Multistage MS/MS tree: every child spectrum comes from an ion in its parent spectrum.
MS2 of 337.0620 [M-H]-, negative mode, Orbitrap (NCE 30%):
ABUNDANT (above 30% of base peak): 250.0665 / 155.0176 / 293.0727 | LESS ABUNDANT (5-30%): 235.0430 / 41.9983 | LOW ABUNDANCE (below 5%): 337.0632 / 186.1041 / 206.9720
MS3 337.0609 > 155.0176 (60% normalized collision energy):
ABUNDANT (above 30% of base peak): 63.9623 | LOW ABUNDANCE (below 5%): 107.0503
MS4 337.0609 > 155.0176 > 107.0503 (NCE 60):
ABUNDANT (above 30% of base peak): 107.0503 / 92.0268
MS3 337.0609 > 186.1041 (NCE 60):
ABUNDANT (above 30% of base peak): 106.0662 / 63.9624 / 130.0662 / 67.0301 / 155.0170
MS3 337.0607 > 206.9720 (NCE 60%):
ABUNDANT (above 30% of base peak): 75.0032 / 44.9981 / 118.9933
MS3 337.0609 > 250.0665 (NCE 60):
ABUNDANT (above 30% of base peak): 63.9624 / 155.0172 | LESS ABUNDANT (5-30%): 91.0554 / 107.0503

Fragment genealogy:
C13H13N4O5S- -(C6H6N4O3)-> C7H7O2S- -(OS)-> C7H7O-
C13H13N4O5S- -(C2HNO3)-> C11H12N3O2S-
Question: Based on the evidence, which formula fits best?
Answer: C13H14N4O5S
Question: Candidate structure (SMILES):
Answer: Cc1cc(S(=O)(=O)Nc2cnn(CC(N)=O)c2)ccc1C(=O)O
